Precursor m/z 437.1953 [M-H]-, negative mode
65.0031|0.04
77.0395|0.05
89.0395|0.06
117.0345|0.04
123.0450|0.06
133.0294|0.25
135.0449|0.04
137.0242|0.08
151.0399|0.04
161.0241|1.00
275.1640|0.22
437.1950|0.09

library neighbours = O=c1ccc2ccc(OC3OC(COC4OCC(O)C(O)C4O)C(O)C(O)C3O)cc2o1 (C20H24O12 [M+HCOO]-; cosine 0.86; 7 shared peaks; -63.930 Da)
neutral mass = 438.2042
formula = C26H30O6
precursor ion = C26H29O6-
fragments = 275.1640 C17H23O3-, 161.0241 C9H5O3-, 137.0242 C7H5O3-, 133.0294 C8H5O2-, 123.0450 C7H7O2-, 117.0345 C8H5O-, 89.0395 C7H5-, 77.0395 C6H5-
class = Flavonoids / Flavans
np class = Shikimates and Phenylpropanoids; Flavonoids
groups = ketone; phenol; methoxy; benzene ring; prenyl
smiles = C=C(C)C(CC=C(C)C)Cc1c(O)cc(OC)c2c1OC(c1ccc(O)cc1O)CC2=O
name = Kurarinone
main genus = Sophora
instrument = Orbitrap ID-X, MSn scans merged into one pseudo-MS2
collision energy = merged NCE 15/20/40/60
